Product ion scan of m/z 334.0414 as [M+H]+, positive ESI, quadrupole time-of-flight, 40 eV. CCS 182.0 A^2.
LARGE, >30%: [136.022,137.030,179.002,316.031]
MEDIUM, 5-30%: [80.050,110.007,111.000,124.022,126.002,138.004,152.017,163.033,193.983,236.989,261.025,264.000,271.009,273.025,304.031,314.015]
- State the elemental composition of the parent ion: C15H13ClN3O2S+
- Write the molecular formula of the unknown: C15H12ClN3O2S
- DBE: 11
- Groups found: benzene ring, thiazole, aryl chloride
- Structure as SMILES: Clc1cccc(-c2noc(-c3cnc(C4CCCO4)s3)n2)c1
